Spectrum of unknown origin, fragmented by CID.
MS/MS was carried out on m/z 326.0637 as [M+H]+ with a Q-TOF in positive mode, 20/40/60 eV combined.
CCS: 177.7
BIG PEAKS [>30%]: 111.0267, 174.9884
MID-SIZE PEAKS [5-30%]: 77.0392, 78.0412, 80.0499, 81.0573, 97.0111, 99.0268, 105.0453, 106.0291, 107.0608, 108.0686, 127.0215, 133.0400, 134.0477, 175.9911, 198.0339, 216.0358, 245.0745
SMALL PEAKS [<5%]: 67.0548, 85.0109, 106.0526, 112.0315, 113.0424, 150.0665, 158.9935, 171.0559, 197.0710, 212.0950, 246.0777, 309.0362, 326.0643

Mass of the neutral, [M+H]+ basis: 326.0637 - 1.0073 = 325.0564 Da
For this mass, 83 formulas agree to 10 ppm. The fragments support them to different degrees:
C13H13ClFN5S 0.0 ppm, 92%
C13H15N3O3S2 +2.9 ppm, 97%
C9H14F2N5O2PS -3.0 ppm, 93%
Result: C13H15N3O3S2 explains the most MS/MS signal at +2.9 ppm, RDBE 8.
The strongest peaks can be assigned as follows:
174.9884 C6H7O2S2+, loss of C7H9N3O
134.0477 C7H6N2O+, loss of C6H10NO2S2
133.0400 C7H5N2O+, loss of C6H11NO2S2
111.0267 C6H7S+, loss of C7H9N3O3S
108.0686 C6H8N2+, loss of C7H8NO3S2
105.0453 C6H5N2+, loss of C7H11NO3S2
99.0268 C5H7S+, loss of C8H9N3O3S
97.0111 C5H5S+, loss of C8H11N3O3S
77.0392 C6H5+, loss of C7H11N3O3S2; phenyl
Parts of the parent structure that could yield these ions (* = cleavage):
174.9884 *S(=O)(=O)c1ccc(CC)s1
134.0477 *c1cccc(NC(N)=O)c1
133.0400 *c1cccc(NC(N)=O)c1
111.0267 *c1ccc(CC)s1
The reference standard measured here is [3-(5-ethylthiophene-2-sulfonamido)phenyl]urea, C13H15N3O3S2, CCc1ccc(S(=O)(=O)Nc2cccc(NC(N)=O)c2)s1.
